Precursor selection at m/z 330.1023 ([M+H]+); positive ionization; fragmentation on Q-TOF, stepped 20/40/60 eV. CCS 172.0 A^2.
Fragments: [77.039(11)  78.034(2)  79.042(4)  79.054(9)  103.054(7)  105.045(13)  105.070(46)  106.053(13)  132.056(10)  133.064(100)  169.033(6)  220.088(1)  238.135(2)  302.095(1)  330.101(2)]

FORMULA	C15H15N5O2S
SMILES	n1(-c2ccccc2NS(=O)(=O)c2cc(C)ccc2C)cnnn1
